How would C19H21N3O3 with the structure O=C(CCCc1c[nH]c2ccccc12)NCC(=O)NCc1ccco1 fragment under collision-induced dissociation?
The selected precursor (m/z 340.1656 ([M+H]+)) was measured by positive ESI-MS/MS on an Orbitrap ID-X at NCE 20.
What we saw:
mz,intensity
243.113,26
215.118,11
198.091,4
186.091,100
155.081,15
98.060,2
87.055,5
81.033,51
